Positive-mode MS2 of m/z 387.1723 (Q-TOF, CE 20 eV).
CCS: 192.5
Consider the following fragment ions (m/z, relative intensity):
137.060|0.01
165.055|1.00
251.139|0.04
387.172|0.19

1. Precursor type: [M+H]+
2. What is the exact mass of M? 386.1642
3. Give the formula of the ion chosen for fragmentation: C21H24FN2O4+
4. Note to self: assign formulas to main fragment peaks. 251.139 C13H19N2O3+
5. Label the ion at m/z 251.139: C13H19N2O3+
6. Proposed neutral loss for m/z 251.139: C8H5FO
7. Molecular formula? C21H23FN2O4
8. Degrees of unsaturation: 11
9. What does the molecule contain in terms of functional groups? amide; methoxy; benzene ring; piperazine; aryl fluoride
10. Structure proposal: C1CN(C(=O)Cc2cccc(F)c2)CCN1C(=O)c1cc(OC)cc(OC)c1
11. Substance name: 1-[4-(3,5-dimethoxybenzoyl)piperazin-1-yl]-2-(3-fluorophenyl)ethan-1-one
